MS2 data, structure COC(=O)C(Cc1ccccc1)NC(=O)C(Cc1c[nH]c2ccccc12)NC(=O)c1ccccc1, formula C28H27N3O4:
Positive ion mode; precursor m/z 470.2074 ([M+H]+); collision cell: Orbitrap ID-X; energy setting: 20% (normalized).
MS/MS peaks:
105.034 7 C7H5O+
120.081 9 C8H10N+
130.065 6 C9H8N+
180.102 42 C10H14NO2+
188.071 4 C11H10NO2+
263.118 100 C17H15N2O+
273.103 2 C18H13N2O+
291.114 38 C18H15N2O2+
